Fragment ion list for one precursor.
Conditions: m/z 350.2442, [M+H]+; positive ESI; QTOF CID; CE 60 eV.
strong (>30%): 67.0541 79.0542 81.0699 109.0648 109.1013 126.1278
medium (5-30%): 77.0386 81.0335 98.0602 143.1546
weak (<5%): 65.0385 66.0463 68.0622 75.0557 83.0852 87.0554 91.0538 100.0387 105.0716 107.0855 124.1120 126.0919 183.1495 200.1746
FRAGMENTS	109.1013 C8H13+; 81.0699 C6H9+; 79.0542 C6H7+
FORMULA	C19H31N3O3
GROUPS	amide
SMILES	CC(=O)NCC(=O)NCC1CCC(CNC(=O)C2CC23CCC3)CC1
